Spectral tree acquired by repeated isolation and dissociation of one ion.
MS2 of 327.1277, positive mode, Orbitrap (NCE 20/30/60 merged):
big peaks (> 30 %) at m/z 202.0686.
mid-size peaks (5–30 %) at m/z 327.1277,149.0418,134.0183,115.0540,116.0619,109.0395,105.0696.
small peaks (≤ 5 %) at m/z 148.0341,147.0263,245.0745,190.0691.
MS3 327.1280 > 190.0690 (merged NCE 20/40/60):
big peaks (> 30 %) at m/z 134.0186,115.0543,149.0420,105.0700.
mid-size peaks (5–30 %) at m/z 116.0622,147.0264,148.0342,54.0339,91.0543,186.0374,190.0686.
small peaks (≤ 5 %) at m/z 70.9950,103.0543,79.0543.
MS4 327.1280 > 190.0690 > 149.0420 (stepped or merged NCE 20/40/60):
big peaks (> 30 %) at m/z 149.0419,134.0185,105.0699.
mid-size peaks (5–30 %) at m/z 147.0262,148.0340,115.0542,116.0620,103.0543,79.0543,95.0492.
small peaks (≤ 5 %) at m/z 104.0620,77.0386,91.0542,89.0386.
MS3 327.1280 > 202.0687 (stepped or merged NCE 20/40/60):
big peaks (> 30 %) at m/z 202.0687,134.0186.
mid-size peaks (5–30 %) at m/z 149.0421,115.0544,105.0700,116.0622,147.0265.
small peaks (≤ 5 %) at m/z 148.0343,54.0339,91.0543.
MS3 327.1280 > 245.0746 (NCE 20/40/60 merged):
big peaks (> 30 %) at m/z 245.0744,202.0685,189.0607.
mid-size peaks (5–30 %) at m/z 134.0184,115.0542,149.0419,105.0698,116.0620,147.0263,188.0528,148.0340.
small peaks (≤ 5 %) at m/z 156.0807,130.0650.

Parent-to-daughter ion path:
C17H19N4OS+ -(C6H7N3O)-> C11H12NS+ -(C2H3N)-> C9H9S+
C17H19N4OS+ -(C5H7N3O)-> C12H12NS+
C17H19N4OS+ -(C4H6N2)-> C13H13N2OS+
Give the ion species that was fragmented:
[M+H]+
Elemental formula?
C17H18N4OS
Output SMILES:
c1cccc(-c2nc(CCNC(=O)c3ccnn3C)sc2C)c1
